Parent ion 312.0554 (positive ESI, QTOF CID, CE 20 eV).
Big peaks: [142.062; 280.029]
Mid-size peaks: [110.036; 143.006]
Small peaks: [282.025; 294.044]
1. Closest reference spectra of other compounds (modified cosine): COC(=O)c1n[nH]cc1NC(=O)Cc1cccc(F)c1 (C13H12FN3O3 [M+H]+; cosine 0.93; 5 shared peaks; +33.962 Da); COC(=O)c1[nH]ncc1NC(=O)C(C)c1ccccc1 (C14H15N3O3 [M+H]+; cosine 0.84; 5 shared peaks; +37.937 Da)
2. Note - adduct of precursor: [M+H]+
3. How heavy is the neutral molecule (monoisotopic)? 311.0473
4. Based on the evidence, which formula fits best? C13H11ClFN3O3
5. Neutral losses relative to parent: H2O (water) to 294.044; CH4O (methanol) to 280.029
6. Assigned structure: COC(=O)c1n[nH]cc1NC(=O)Cc1c(F)cccc1Cl
